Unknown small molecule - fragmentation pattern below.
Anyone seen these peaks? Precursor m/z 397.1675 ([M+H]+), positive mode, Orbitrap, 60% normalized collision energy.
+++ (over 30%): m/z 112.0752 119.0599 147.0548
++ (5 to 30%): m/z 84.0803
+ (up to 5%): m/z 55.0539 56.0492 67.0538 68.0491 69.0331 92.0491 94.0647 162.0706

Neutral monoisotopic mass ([M+H]+): 397.1675 - 1.0073 = 396.1602 Da
Formula: C21H21FN4O3, +1.1 ppm, RDBE 13 (one of 60 candidates at 5 ppm).
Fragment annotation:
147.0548 C8H7N2O+, loss of C13H15FN2O2
119.0599 C7H7N2+, loss of C14H15FN2O3
112.0752 C6H10NO+, loss of C15H12FN3O2
84.0803 C5H10N+, loss of C16H12FN3O3; tetrahydropyridinium (piperidine type)
56.0492 C3H6N+, loss of C18H16FN3O3
Structural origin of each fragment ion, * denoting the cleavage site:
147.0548 *Cn1c(=O)[nH]c2ccccc21
84.0803 *C1CCN(*)CC1
Taken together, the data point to O=C(Nc1cccc(F)c1)C1CCN(C(=O)Cn2c(=O)[nH]c3ccccc32)CC1 (C21H21FN4O3).
